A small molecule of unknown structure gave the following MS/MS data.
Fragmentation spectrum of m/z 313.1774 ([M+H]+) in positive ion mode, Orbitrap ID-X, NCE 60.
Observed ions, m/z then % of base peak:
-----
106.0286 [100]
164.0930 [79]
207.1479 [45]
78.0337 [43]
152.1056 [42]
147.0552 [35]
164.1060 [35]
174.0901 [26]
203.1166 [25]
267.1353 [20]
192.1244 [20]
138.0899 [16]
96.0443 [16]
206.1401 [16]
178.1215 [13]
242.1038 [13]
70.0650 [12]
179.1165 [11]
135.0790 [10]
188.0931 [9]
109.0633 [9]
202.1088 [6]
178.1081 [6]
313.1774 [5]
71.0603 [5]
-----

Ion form [M+H]+; neutral M computed as 313.1774 - 1.0073 = 312.1701.
For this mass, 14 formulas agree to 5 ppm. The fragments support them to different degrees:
C16H20N6O +0.8 ppm, 99%
C13H21FN6O2 -2.8 ppm, 91%
C14H25N4O2P -4.4 ppm, 59%
C16H20N6O accounts for the largest share of fragment intensity and is selected (+0.8 ppm, RDBE 10).
Key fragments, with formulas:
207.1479 C10H17N5+, loss of C6H4NO
203.1166 C10H13N5+, loss of C6H8NO
174.0901 C9H10N4+, loss of C7H11N2O
164.0930 C7H10N5+, loss of C9H11NO
152.1056 C7H12N4+, loss of C9H9N2O
106.0286 C6H4NO+, loss of C10H17N5
78.0337 C5H4N+, loss of C11H17N5O
Fragment-to-structure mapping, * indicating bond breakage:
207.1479 *Nc1cnc(N2CCCC2)nc1N(C)C
106.0286 *C(=O)c1cccnc1
78.0337 *c1cccnc1
Compound: c1ncccc1C(=O)Nc1cnc(N2CCCC2)nc1N(C)C; Formula: C16H20N6O
